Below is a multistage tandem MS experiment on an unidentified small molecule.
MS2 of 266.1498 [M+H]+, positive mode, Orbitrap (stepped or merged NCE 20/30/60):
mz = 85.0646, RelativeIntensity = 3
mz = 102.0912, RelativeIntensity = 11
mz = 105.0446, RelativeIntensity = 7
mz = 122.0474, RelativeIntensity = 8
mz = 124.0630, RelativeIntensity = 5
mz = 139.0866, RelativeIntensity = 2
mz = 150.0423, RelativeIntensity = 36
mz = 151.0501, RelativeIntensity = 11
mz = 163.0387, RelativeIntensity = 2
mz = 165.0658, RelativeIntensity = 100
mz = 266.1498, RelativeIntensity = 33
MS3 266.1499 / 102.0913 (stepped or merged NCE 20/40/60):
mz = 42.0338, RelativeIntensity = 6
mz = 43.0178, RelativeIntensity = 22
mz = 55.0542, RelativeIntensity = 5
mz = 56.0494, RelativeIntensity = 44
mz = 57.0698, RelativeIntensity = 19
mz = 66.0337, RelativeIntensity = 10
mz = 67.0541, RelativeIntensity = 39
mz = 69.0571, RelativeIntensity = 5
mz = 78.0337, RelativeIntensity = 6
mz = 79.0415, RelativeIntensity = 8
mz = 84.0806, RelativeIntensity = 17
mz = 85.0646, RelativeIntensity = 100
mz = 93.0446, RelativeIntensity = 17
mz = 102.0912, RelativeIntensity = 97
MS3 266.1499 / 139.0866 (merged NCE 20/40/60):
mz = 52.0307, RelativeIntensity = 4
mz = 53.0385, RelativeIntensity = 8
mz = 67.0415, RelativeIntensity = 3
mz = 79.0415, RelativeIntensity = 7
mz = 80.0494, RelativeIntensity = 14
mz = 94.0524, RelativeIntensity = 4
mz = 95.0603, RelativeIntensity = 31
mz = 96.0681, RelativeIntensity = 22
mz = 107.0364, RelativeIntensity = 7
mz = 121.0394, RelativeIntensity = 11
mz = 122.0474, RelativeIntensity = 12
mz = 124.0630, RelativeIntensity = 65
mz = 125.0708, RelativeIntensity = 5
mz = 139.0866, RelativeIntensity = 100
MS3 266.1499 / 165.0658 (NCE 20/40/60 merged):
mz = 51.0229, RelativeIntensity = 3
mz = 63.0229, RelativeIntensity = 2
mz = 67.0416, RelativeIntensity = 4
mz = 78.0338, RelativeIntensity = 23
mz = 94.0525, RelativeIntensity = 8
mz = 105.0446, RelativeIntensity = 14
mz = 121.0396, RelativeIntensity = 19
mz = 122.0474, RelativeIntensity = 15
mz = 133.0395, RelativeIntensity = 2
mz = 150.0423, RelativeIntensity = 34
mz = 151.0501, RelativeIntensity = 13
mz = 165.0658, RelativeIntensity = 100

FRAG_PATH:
C13H20N3O3+, minus C8H8N2O2 gives C5H12NO+
C13H20N3O3+, minus C6H9NO2 gives C7H11N2O+
C13H20N3O3+, minus C5H11NO gives C8H9N2O2+
1. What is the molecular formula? C13H19N3O3
2. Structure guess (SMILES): Cc1nc(OC)ccc1NC(=O)NCC1CCCO1
